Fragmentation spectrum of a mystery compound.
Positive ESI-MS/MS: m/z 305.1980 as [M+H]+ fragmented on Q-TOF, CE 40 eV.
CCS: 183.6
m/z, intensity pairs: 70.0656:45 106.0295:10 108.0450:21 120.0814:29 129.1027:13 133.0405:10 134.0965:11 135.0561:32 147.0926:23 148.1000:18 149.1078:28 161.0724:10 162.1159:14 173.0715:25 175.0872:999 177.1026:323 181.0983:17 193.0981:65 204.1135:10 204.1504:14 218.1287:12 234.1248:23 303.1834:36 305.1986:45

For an [M+H]+ ion, the uncharged species has mass 305.1980 - 1.0073 = 304.1907 Da.
Considering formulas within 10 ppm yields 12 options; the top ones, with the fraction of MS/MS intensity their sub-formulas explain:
C9H24N10S +0.4 ppm, 15%
C16H24N4O2 +2.6 ppm, 100%
C11H25ClN8 +5.4 ppm, 71%
C9H21FN10O +7.7 ppm, 87%
C11H22F2N8 -9.3 ppm, 9%
The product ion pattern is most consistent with C16H24N4O2 (mass error +2.6 ppm, RDBE 7).
Proposed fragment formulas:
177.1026 C10H13N2O+, loss of C6H12N2O
175.0872 C10H11N2O+, loss of C6H14N2O
135.0561 C7H7N2O+, loss of C9H18N2O
70.0656 C4H8N+, loss of C12H17N3O2; pyrrolinium (proline/pyrrolidine immonium)
The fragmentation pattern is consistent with O=C(c1ccc(N2CCCC2)nc1)N1CCN(CCO)CC1, formula C16H24N4O2.
Remember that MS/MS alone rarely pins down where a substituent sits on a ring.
